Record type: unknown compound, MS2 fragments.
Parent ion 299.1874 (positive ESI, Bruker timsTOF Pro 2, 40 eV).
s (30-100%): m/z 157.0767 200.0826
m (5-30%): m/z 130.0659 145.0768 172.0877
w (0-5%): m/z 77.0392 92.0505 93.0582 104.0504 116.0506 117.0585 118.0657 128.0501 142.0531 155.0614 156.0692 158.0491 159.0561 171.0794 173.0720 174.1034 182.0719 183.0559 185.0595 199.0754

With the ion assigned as [M+H]+, the free molecule has mass 299.1874 - 1.0073 = 298.1801.
Considering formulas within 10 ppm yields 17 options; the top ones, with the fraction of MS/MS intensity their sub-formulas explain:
C9H24ClFN8 +1.6 ppm, 51%
C17H22N4O +2.6 ppm, 97%
C9H26N6O3S +4.7 ppm, 74%
C10H19FN10 +7.7 ppm, 20%
The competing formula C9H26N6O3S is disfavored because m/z 174.1034, explained by C17H22N4O as C10H12N3+, is not a subformula ion of it.
Most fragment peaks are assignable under C17H22N4O, so it is kept (+2.6 ppm, RDBE 9).
Working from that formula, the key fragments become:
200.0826 C11H10N3O+, loss of C6H13N
172.0877 C10H10N3+, loss of C7H13NO
157.0767 C10H9N2+, loss of C7H14N2O
145.0768 C9H9N2+, loss of C8H14N2O
Explained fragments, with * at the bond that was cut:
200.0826 *C(=O)Nc1cnn(-c2ccccc2)c1C
172.0877 *Nc1cnn(-c2ccccc2)c1C
157.0767 *c1cnn(-c2ccccc2)c1C
145.0768 *c1cnn(-c2ccccc2)c1*
The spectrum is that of 1-(5-methyl-1-phenyl-1H-pyrazol-4-yl)-3-[(1-methylcyclobutyl)methyl]urea, C17H22N4O, SMILES Cc1c(NC(=O)NCC2(C)CCC2)cnn1-c1ccccc1.
